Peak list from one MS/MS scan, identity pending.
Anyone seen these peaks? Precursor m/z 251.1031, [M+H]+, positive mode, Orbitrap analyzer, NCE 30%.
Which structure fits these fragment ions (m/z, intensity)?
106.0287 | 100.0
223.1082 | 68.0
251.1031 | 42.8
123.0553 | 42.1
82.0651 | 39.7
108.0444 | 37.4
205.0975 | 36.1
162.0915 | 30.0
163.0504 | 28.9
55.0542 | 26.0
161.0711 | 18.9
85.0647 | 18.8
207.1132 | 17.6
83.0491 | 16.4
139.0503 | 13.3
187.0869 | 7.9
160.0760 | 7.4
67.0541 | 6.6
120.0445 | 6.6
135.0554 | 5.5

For [M+H]+ the neutral molecule weighs 251.1031 - 1.0073 = 250.0958.
Candidates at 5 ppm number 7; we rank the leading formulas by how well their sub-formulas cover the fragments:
C12H14N2O4 +1.9 ppm, 100%
C10H16F2N2OS +2.7 ppm, 48%
C9H15FN2O5 -2.7 ppm, 20%
C13H10N6 -3.5 ppm, 14%
C10H19O5P -4.7 ppm, 13%
Alternative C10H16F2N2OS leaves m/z 205.0975 unexplained; C12H14N2O4 annotates it as C11H13N2O2+.
Of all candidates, C12H14N2O4 explains the product ions best (+1.9 ppm, RDBE 7).
Sub-formulas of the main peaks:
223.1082 C11H15N2O3+, loss of carbon monoxide (CO)
205.0975 C11H13N2O2+, loss of formic acid (or H2O + CO) (CH2O2)
163.0504 C8H7N2O2+, loss of C4H8O2
161.0711 C9H9N2O+, loss of C3H6O3
123.0553 C6H7N2O+, loss of C6H8O3
108.0444 C6H6NO+, loss of C6H9NO3
106.0287 C6H4NO+, loss of C6H11NO3
82.0651 C5H8N+, loss of C7H7NO4
55.0542 C4H7+, loss of C8H8N2O4
Fragment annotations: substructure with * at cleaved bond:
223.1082 *CCC(*)CNC(=O)c1ccnc(C(=O)O)c1
205.0975 *c1cc(C(=O)NCC2CCCO2)ccn1
163.0504 *CNC(=O)c1ccnc(C(*)=O)c1
123.0553 *NC(=O)c1ccnc(*)c1
Correct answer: O=C(NCC1CCCO1)c1ccnc(C(=O)O)c1 with formula C12H14N2O4
